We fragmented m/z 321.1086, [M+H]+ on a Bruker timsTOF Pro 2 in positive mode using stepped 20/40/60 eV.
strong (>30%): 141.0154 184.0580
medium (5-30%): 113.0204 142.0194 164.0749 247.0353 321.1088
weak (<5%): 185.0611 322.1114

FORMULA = C13H18F2N2O3S
SMILES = CCCCS(=O)(=O)NCCNC(=O)c1c(F)cccc1F
NAME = N-[2-(butane-1-sulfonamido)ethyl]-2,6-difluorobenzamide
